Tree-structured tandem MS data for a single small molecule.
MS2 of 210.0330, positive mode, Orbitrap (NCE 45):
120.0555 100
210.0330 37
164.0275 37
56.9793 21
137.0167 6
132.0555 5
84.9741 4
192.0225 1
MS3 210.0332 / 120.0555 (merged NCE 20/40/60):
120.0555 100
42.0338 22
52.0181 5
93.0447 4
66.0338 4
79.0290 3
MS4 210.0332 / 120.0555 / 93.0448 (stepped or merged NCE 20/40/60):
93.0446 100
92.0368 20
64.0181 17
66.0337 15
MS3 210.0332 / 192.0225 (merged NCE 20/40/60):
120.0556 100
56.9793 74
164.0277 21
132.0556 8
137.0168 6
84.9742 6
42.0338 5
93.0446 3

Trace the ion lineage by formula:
C8H8N3O2S+, minus H2O gives C8H6N3OS+
1. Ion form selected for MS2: [M+H]+
2. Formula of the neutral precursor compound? C8H7N3O2S
3. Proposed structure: Cn1cc(-c2nc(C(=O)O)cs2)cn1
